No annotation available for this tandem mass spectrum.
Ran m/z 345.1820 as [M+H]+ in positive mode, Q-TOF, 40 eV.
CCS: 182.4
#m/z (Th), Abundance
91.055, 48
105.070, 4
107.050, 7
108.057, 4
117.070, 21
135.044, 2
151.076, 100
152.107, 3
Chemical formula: C19H24N2O4. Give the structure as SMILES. COc1ccc(CNC(=O)NC(CO)Cc2ccccc2)cc1OC.
